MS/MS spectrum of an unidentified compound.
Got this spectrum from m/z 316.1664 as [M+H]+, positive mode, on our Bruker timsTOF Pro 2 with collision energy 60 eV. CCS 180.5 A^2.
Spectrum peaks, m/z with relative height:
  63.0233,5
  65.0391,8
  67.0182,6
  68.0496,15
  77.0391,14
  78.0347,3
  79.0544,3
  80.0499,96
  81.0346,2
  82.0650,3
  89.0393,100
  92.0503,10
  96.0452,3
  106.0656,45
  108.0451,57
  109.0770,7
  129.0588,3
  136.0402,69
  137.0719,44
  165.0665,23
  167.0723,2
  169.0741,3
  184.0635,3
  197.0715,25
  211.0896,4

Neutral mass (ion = [M+H]+): 316.1664 - 1.0073 = 315.1591 Da.
Only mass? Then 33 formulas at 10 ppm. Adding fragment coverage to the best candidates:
C10H21N9OS +0.5 ppm, 95%
C17H21N3O3 +2.6 ppm, 100%
C11H22N7O2P +5.9 ppm, 99%
C10H18FN9O2 +7.5 ppm, 99%
The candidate C17H21N3O3 wins on explained fragment intensity; error +2.6 ppm, RDBE 9.
Main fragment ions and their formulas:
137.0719 C7H9N2O+, loss of C10H13NO2
136.0402 C7H6NO2+, loss of C10H16N2O
108.0451 C6H6NO+, loss of C11H16N2O2
106.0656 C7H8N+, loss of C10H14N2O3
89.0393 C7H5+, loss of C10H17N3O3
Possible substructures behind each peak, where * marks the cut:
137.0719 *c1c(C)c(C)nn(C)c1=O
106.0656 *Cc1ccc(N*)cc1
89.0393 *Cc1ccc(*)cc1
So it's CCOCc1ccc(NC(=O)c2c(C)c(C)nn(C)c2=O)cc1, which fits C17H21N3O3.
